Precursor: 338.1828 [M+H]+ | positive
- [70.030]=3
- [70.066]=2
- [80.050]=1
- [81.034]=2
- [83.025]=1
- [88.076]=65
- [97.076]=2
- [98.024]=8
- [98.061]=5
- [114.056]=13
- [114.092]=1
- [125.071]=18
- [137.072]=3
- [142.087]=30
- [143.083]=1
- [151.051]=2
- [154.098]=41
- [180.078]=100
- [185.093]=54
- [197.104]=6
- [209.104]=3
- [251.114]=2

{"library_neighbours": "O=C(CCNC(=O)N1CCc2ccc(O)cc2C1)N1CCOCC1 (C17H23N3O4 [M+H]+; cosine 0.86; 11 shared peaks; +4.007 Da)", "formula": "C15H23N5O4", "rdbe": "7", "smiles": "C(CC(=O)N1CCOCC1)NC(=O)N1CCC(c2nc(C)no2)C1", "instrument": "Bruker timsTOF Pro 2", "collision_energy": "40 eV", "ccs": "183.6"}
